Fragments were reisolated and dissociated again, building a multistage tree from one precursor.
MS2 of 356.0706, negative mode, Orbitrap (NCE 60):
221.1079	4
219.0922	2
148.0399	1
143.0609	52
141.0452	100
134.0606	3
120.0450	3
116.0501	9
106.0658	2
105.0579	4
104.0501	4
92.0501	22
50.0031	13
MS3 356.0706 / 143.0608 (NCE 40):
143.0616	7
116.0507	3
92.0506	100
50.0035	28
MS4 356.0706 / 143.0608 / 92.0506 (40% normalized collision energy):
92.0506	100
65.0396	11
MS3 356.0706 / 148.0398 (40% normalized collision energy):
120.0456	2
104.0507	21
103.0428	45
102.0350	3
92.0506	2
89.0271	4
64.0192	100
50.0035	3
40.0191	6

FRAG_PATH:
C17H14N3O4S-, minus C8H7NO4S gives C9H7N2-, minus C3HN gives C6H6N-
C17H14N3O4S-, minus C9H8N2O2S gives C8H6NO2-
Q: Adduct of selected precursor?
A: [M-H]-
Q: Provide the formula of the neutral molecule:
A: C17H15N3O4S
Q: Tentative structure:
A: Cc1cc(NS(=O)(=O)c2cnn(-c3ccccc3)c2)cc(C(=O)O)c1
